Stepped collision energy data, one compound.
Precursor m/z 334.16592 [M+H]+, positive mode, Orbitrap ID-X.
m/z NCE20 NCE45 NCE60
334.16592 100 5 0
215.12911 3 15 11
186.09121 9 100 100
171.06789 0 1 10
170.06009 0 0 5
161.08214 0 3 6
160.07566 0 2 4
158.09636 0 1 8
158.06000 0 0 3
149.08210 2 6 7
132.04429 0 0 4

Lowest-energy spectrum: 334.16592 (C19H20N5O+) on top. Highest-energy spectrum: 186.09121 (C12H12NO+) on top.
What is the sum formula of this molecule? C19H19N5O. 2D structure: C1CCC(c2nc3ccccc3o2)CN1c1nc2cccnc2n1C.
